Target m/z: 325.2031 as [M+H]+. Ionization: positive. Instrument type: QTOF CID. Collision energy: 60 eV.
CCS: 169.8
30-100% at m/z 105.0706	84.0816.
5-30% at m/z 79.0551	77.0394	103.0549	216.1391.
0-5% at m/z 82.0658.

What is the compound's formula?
C19H24N4O
Can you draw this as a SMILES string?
Cc1ccccc1CC(=O)N1CCCC1Cn1cc(C2CC2)nn1
